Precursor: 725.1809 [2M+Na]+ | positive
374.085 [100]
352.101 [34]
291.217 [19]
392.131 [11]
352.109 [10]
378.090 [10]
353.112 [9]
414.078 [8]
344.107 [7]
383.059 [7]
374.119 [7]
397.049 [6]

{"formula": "C17H21NO3S2", "name": "4-(3,4-dimethylphenoxy)-1-(thiophene-3-sulfonyl)piperidine", "smiles": "Cc1ccc(OC2CCN(S(=O)(=O)c3ccsc3)CC2)cc1C", "instrument": "Bruker timsTOF Pro 2", "collision_energy": "20 eV", "ccs": "263.3"}
